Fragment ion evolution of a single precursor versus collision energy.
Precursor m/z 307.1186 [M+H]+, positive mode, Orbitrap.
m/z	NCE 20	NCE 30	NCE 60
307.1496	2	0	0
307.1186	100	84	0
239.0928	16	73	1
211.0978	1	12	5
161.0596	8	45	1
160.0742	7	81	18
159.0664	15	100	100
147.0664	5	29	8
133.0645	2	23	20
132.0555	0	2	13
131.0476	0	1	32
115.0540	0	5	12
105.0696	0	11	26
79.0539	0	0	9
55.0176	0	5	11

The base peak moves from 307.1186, C17H15N4O2+, at the lowest energy to 159.0664, C8H7N4+, at the highest.
Question: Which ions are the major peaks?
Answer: 239.0928 C13H11N4O+, 211.0978 C12H11N4+, 161.0596 C10H9O2+, 160.0742 C8H8N4+, 159.0664 C8H7N4+, 147.0664 C7H7N4+, 133.0645 C9H9O+, 132.0555 C7H6N3+
Question: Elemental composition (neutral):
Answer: C17H14N4O2
Question: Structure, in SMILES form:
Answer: c1coc(C(CNc2ncnc3cnccc23)c2ccco2)c1
